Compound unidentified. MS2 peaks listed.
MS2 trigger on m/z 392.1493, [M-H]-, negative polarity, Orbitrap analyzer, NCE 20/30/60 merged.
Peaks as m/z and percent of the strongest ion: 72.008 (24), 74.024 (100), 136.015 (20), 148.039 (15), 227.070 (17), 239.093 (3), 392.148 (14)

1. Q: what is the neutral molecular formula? C23H23NO5
2. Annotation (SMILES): NC(C(=O)O)C(O)c1ccc(OCc2ccccc2)c(OCc2ccccc2)c1
